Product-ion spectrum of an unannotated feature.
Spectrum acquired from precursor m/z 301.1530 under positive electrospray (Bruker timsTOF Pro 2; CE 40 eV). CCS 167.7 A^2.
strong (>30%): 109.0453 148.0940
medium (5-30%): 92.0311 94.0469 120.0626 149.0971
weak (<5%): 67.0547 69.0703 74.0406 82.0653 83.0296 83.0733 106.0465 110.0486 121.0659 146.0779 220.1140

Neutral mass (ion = [M+H]+): 301.1530 - 1.0073 = 300.1457 Da.
How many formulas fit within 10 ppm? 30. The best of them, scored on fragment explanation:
C15H19F3N2O +2.6 ppm, 100%
C15H22F2N2S -4.8 ppm, 94%
C18H18F2N2 +6.4 ppm, 94%
C10H20N8OS -7.8 ppm, 99%
Checked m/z 220.1140 again - fits C13H15FNO+ under C15H19F3N2O, nothing fits under C10H20N8OS.
Final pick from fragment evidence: C15H19F3N2O, at +2.6 ppm, RDBE 6.
Key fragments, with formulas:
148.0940 C7H12F2N+, loss of C8H8FNO
120.0626 C5H8F2N+, loss of C10H12FNO
109.0453 C7H6F+, loss of C8H14F2N2O; fluorobenzyl
94.0469 C3H6F2N+, loss of C12H14FNO
92.0311 C3H4F2N+, loss of C12H16FNO
Substructure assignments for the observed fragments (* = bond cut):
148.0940 *C1CCN(CC(F)F)CC1
109.0453 *Cc1cccc(F)c1
The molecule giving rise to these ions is O=C(Cc1cccc(F)c1)NC1CCN(CC(F)F)CC1 (C15H19F3N2O).
